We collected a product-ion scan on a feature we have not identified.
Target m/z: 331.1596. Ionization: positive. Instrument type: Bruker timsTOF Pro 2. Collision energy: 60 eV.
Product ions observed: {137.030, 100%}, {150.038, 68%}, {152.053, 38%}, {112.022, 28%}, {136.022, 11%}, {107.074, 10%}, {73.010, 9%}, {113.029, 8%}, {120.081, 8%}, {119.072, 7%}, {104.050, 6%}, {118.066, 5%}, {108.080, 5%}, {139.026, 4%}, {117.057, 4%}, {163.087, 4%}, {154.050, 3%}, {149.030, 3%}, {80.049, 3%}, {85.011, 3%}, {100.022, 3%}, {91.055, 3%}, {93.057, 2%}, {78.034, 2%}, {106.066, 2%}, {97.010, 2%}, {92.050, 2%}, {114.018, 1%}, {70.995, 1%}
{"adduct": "[M+H]+", "formula": "C17H22N4OS", "smiles": "Cc1ccc(CCNC(=O)NC(c2ncc(C)s2)C2CC2)cn1"}
